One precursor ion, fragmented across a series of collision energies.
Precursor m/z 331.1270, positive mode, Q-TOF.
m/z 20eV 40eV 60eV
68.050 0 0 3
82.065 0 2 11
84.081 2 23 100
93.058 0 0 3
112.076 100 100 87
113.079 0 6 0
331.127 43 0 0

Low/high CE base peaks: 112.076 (C6H10NO+) / 84.081 (C5H10N+).
adduct	[M+H]+
fragments	112.076 C6H10NO+; 84.081 C5H10N+; 82.065 C5H8N+
formula	C15H17F3N2O3
smiles	CN1C(=O)CCCC1C(=O)Nc1cccc(OCC(F)(F)F)c1
